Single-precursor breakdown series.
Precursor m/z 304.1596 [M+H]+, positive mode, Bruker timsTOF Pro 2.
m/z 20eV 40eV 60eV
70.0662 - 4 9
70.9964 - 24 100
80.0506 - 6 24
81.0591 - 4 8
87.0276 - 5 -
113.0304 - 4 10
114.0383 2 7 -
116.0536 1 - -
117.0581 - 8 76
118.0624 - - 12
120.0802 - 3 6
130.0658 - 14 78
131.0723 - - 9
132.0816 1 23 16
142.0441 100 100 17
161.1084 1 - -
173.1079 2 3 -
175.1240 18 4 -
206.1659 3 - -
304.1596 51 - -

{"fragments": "175.1240 C11H15N2+; 142.0441 C5H8N3S+; 132.0816 C9H10N+; 130.0658 C9H8N+; 117.0581 C8H7N+; 80.0506 C5H6N+", "formula": "C15H21N5S", "smiles": "CN(Cc1csnn1)CC1CCN(C)C1c1cccnc1"}
